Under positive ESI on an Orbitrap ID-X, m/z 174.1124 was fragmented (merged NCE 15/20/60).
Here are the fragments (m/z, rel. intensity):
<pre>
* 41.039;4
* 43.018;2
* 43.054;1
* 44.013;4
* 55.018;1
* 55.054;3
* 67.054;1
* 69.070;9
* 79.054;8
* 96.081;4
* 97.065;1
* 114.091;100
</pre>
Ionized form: [M+H]+. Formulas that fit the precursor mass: C8H15NO3 (-0.4 ppm). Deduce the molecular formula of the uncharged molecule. C8H15NO3. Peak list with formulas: 114.091 C6H12NO+, 96.081 C6H10N+, 79.054 C6H7+, 69.070 C5H9+, 55.054 C4H7+, 44.013 CH2NO+, 41.039 C3H5+. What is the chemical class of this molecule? Lipids and lipid-like molecules > Fatty Acyls > Fatty acids and conjugates. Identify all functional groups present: carboxylic acid; amide. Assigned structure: CC(=O)NCCCCCC(=O)O. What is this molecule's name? 6-Acetamidohexanoic acid.
